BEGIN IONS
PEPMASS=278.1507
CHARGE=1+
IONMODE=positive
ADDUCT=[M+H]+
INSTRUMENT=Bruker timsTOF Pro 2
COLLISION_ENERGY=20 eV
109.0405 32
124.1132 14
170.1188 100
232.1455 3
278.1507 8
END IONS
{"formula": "C14H19N3O3", "fragments": "170.1188 C9H16NO2+, 124.1132 C8H14N+, 109.0405 C5H5N2O+", "groups": "carboxylic acid; amide; pyrrolidine; pyrazole", "smiles": "C12CCCCC1CC(C(=O)O)N2C(=O)c1cn[nH]c1C"}
